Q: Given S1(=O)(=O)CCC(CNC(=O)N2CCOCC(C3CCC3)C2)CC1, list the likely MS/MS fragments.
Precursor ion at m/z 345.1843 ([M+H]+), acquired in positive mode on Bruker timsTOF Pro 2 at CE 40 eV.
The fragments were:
67.0547,0.047 = C5H7+ | 70.0295,0.033 = C3H4NO+ | 74.0607,0.260 = C3H8NO+ | 81.0702,0.037 = C6H9+ | 93.0704,0.038 = C7H9+
95.0860,0.313 = C7H11+ | 147.0476,0.026 = C6H11O2S+ | 156.1388,1.000 = C9H18NO+
Ion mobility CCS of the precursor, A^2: 182.2
